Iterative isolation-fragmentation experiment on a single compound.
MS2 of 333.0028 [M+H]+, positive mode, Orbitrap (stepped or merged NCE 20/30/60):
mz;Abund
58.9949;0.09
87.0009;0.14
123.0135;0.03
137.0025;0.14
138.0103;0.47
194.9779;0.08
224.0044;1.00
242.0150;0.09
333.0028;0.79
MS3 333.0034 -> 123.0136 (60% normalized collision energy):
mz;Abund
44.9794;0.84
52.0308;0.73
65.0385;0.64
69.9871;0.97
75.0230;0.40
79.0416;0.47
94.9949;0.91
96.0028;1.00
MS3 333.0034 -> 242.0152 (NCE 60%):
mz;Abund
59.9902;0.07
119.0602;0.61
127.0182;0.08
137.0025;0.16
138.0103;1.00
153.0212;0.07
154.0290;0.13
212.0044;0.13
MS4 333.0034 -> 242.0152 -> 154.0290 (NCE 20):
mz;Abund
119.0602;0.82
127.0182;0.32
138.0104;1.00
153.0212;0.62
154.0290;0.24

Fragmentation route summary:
C14H10ClN4S2+ -(C8H5ClN3S)-> C6H5NS+
Formula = C14H9ClN4S2
Smiles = Clc1ccccc1-c1nnc2n1N=C(c1cccs1)CS2
